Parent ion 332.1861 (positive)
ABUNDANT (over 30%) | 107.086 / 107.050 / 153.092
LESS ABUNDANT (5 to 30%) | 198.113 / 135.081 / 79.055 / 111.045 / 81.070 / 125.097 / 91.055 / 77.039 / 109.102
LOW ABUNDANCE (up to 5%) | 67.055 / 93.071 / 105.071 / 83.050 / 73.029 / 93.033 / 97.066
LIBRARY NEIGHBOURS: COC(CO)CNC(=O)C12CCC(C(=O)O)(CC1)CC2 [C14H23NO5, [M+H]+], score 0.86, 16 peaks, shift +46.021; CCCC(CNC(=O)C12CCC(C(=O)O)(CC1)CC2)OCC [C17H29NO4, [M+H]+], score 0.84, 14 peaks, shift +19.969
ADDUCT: [M+H]+
FORMULA: C19H25NO4
FRAGMENTS: 198.113 C10H16NO3+; 153.092 C9H13O2+; 135.081 C9H11O+; 111.045 C6H7O2+; 107.086 C8H11+; 107.050 C7H7O+; 81.070 C6H9+; 79.055 C6H7+
SMILES: CC(Cc1cccc(O)c1)NC(=O)C12CCC(C(=O)O)(CC1)CC2
NAME: 4-{[1-(3-hydroxyphenyl)propan-2-yl]carbamoyl}bicyclo[2.2.2]octane-1-carboxylic acid
INSTRUMENT: Bruker timsTOF Pro 2
COLLISION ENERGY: 40 eV
CCS: 179.8
